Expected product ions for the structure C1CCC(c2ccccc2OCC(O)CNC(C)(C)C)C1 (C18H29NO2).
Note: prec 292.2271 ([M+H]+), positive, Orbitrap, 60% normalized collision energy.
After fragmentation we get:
BEGIN PEAKS
• (56.0494 100)
• (74.0599 81)
• (105.0698 65)
• (57.0698 65)
• (133.0648 48)
• (121.0647 36)
• (69.0697 25)
• (107.0490 20)
• (159.0807 10)
• (91.0541 9)
• (67.0541 8)
• (119.0855 8)
• (41.0385 8)
• (135.0806 7)
• (95.0490 7)
• (79.0540 6)
END PEAKS
